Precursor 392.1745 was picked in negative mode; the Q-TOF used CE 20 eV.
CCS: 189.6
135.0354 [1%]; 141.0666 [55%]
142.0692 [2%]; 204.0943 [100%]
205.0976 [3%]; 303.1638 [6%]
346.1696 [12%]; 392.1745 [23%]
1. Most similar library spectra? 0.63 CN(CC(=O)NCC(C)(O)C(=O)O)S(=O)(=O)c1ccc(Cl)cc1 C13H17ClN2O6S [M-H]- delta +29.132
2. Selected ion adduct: [M+HCOO]-
3. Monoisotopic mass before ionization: 347.1758
4. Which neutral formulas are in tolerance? C17H22FN5O2 (+1.6 ppm), C9H26FN7O4S (+3.4 ppm), C10H27FN5O5P (+8.4 ppm); 39 CHNOPSFCl formulas within 10 ppm
5. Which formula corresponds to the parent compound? C17H22FN5O2
6. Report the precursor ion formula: C18H23FN5O4-
7. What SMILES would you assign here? CCCC(NC(N)=O)C(=O)N1CCN(c2cccc(F)c2C#N)CC1
